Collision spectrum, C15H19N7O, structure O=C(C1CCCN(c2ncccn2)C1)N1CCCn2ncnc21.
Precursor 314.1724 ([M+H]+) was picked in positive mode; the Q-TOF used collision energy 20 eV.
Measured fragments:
strong (>30%): 190.0983 [C10H12N3O+] 314.1733 [C15H20N7O+]
medium (5-30%): 125.0826 [C5H9N4+] 162.1032 [C9H12N3+]
Ion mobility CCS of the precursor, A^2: 168.2
